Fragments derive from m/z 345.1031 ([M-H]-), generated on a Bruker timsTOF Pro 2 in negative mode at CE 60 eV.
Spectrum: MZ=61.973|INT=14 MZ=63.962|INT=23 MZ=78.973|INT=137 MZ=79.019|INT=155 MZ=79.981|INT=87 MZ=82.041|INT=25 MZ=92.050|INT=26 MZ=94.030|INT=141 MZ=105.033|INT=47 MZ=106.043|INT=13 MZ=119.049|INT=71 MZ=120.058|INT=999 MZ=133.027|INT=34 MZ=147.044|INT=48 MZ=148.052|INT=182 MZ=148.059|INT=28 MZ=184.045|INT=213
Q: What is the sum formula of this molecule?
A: C16H18N4O3S
Q: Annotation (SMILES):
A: Cc1ccc(C)c(S(=O)(=O)NCCc2nnc(-c3ccco3)[nH]2)c1
